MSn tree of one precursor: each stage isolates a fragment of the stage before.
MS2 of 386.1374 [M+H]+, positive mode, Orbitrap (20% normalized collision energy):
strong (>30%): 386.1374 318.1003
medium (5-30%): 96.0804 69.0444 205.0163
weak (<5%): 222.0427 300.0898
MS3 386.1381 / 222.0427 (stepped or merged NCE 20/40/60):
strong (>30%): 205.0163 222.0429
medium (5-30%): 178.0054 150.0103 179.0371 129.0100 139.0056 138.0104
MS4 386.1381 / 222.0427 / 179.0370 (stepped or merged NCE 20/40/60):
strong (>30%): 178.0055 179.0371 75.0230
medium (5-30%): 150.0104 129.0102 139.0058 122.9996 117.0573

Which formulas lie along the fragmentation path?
C19H21ClN5O2+, minus C9H12N2O gives C10H9ClN3O+, minus CHNO gives C9H8ClN2+
- Formula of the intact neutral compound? C19H20ClN5O2
- Compound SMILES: O=C(NC1CC(Cn2ccnc2)CC1O)c1cn[nH]c1-c1ccc(Cl)cc1
